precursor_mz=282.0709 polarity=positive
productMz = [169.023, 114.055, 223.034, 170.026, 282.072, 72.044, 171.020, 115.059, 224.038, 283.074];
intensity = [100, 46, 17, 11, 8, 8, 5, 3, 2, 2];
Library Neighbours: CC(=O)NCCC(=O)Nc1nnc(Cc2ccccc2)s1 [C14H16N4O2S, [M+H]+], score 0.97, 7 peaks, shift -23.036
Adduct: [M+H]+
Candidate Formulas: C12H12FN3O2S (+0.7 ppm), C17H9F2NO (-5.7 ppm), C13H13FNO3P (+6.8 ppm); 37 CHNOPSFCl formulas within 10 ppm
Formula: C12H12FN3O2S
Smiles: CC(=O)NCCC(=O)Nc1nc2ccc(F)cc2s1
Name: 3-acetamido-N-(6-fluoro-1,3-benzothiazol-2-yl)propanamide
Instrument: Bruker timsTOF Pro 2
Collision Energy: 20 eV
Ccs: 158.5
